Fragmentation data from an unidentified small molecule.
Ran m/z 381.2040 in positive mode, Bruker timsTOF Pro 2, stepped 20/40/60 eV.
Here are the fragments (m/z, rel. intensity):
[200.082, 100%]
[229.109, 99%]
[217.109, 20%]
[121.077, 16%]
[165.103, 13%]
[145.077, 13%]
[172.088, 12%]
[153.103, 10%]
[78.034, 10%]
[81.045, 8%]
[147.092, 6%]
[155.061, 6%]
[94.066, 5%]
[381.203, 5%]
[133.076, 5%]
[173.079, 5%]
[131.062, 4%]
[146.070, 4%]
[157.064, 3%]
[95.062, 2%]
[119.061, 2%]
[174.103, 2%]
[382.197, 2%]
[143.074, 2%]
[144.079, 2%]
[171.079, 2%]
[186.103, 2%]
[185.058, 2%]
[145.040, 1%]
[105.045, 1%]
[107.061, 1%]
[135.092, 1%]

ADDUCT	[M+H]+
FORMULA	C20H24N6O2
NAME	rac-5-ethyl-N-{[(2R,3S)-2-(1H-pyrazol-4-yl)oxan-3-yl]methyl}-1-(pyridin-2-yl)-1H-pyrazole-4-carboxamide
SMILES	CCc1c(C(=O)NCC2CCCOC2c2cn[nH]c2)cnn1-c1ccccn1
